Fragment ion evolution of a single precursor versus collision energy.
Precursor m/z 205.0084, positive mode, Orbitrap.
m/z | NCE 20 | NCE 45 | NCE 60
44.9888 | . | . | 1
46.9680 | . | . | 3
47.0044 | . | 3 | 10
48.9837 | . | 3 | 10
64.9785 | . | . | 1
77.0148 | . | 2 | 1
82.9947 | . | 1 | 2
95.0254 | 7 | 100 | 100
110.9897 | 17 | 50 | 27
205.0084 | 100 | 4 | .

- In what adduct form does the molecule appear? [M+H]+
- Suggest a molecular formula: C7H9O3PS
- SMILES: CP(C)(=O)c1ccc(C(=O)O)s1
